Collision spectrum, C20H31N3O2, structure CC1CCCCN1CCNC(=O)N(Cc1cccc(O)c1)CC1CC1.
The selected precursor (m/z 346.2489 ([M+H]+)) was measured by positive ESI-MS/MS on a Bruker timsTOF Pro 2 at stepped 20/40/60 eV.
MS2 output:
77.039	0.09
99.056	0.24
107.050	0.80
141.103	0.18
169.134	0.86
193.098	0.30
247.145	0.53
346.250	1.00
Collision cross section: 186.2
